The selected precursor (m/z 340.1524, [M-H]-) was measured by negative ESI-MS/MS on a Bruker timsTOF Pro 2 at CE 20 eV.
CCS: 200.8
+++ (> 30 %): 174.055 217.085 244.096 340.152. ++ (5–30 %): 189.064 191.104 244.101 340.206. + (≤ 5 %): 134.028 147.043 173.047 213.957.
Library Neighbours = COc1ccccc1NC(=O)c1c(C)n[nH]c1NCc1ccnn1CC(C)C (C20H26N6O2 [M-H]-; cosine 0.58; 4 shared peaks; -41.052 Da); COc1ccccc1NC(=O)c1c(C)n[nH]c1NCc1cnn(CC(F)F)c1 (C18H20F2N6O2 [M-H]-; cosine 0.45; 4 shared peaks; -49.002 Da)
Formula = C16H19N7O2
Fragments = 217.085 C9H9N6O-; 191.104 C8H11N6-
Smiles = COc1ccccc1NC(=O)c1c(C)n[nH]c1NCc1cnn(C)n1
